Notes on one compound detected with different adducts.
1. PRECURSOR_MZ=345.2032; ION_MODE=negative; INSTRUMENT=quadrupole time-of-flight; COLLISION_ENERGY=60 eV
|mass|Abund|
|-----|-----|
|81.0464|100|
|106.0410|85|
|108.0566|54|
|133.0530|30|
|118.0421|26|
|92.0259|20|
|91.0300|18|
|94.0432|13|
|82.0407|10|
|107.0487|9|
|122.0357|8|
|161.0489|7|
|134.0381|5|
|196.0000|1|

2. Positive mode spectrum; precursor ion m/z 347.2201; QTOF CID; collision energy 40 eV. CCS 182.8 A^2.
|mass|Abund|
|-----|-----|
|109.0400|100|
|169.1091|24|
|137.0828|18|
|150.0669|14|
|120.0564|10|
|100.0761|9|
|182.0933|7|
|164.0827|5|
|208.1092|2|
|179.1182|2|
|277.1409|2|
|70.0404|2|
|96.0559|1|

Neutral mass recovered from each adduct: 346.2105 from 345.2032 as [M-H]-, 346.2128 from 347.2201 as [M+H]+.
Formula:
C17H26N6O2
Fragment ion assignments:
from the [M-H]- precursor, 133.0530 C6H5N4-, 118.0421 C6H4N3-, 108.0566 C5H6N3-, 106.0410 C5H4N3-, 81.0464 C4H5N2-
Connectivity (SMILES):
C1(OC)CC(c2ncn[nH]2)N(C(=O)c2cc(C)nn2C(CC)CC)C1
